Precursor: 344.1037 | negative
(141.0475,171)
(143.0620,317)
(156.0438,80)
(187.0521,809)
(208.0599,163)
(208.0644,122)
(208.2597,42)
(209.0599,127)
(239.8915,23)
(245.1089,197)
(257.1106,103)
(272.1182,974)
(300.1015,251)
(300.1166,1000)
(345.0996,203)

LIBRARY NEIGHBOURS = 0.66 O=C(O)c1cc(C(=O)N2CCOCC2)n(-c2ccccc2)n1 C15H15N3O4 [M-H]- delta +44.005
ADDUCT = [M-H]-
NEUTRAL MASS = 345.1113
CANDIDATE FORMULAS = C20H15N3O3 (-1.1 ppm), C14H17F2N3O5 (-7.7 ppm), C9H23N5O5S2 (-8.9 ppm), C15H21FNO5P (-9.2 ppm); 77 CHNOPSFCl formulas within 10 ppm
FORMULA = C20H15N3O3
PRECURSOR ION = C20H14N3O3-
SMILES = O=C(O)c1cc(C(=O)NCC#Cc2ccccc2)n(-c2ccccc2)n1
INSTRUMENT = Bruker timsTOF Pro 2
COLLISION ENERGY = 20 eV
CCS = 201.8
